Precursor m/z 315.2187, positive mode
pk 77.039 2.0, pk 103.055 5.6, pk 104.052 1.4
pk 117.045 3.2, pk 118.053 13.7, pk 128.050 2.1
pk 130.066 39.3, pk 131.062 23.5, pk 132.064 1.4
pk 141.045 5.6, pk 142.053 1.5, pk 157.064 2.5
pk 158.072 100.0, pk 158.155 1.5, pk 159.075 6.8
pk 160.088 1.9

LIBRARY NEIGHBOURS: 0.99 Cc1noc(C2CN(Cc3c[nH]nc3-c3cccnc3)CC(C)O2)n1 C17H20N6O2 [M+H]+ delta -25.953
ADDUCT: [M+H]+
FORMULA: C18H26N4O
FRAGMENTS: 158.072 C9H8N3+, 141.045 C9H5N2+, 131.062 C8H7N2+, 118.053 C7H6N2+, 117.045 C7H5N2+
SMILES: CC(C)(C)C1OCCC1CNCc1c[nH]nc1-c1cccnc1
INSTRUMENT: Bruker timsTOF Pro 2
COLLISION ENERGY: 40 eV
CCS: 174.2
